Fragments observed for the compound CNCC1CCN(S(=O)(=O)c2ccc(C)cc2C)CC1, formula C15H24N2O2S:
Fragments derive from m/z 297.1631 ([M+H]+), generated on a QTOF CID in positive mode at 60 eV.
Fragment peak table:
+++ (> 30 %): 105.070 77.039 79.054 103.054 | ++ (5–30 %): 84.081 | + (≤ 5 %): 96.081 98.097 85.088
CCS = 168.6
